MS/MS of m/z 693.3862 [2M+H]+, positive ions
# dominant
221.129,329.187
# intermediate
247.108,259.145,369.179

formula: C19H26N2O4
fragments: 329.187 C19H25N2O3+, 259.145 C15H19N2O2+, 247.108 C13H15N2O3+, 221.129 C12H17N2O2+
smiles: CN1C(=O)C(C)(C)COc2ccc(NC(=O)CC3(O)CCCC3)cc21
instrument: Bruker timsTOF Pro 2
collision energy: 40 eV
ccs: 263.0
